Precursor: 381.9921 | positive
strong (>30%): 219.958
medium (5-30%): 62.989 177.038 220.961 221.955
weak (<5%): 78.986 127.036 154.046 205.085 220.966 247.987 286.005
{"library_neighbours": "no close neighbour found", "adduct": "[M+H]+", "formula": "C13H14BrF2NO3S", "fragments": "219.958 C7H5BrF2N+; 127.036 C7H5F2+; 78.986 CH3O2S+; 62.989 CH3OS+", "smiles": "CC(C(=O)N1CCCc2c(Br)c(F)cc(F)c21)S(C)(=O)=O", "instrument": "Bruker timsTOF Pro 2", "collision_energy": "60 eV", "ccs": "167.3"}
